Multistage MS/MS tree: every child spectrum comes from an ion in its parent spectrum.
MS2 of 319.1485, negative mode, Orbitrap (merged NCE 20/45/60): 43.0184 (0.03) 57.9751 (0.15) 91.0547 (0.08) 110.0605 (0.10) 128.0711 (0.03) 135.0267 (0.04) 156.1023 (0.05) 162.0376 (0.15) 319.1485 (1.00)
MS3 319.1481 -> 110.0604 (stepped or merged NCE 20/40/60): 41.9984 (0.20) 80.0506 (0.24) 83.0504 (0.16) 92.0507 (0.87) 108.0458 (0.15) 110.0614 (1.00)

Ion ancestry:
C17H23N2O2S- -(C11H15NOS)-> C6H8NO-
Name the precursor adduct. [M-H]-. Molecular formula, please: C17H24N2O2S. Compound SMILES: CCOC(=O)C1CCN(C(=S)NCCc2ccccc2)CC1.
